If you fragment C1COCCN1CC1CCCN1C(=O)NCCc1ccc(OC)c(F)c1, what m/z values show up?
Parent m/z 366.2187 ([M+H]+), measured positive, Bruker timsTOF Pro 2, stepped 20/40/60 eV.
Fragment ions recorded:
366.220:100 C19H29FN3O3+; 84.082:84 C5H10N+; 171.150:79 C9H19N2O+; 153.072:51 C9H10FO+; 279.151:44 C15H20FN2O2+
138.048:15; 103.055:7; 197.129:7; 100.076:3 C5H10NO+; 121.046:3 C8H6F+
112.076:3 C6H10NO+; 109.045:3 C7H6F+
